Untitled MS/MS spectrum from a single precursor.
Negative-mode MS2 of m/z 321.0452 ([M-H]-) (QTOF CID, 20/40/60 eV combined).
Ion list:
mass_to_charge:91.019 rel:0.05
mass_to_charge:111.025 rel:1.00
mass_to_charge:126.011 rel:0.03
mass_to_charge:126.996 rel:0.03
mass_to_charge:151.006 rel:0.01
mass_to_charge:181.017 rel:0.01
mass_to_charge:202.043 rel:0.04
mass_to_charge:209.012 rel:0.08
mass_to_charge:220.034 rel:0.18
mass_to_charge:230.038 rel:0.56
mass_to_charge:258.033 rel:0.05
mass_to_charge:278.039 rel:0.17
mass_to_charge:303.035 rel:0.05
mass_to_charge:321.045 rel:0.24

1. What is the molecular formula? C15H12ClFN2O3
2. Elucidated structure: NC(=O)c1c(Cl)cccc1NC(=O)COc1ccccc1F
3. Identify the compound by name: 2-chloro-6-[2-(2-fluorophenoxy)acetamido]benzamide
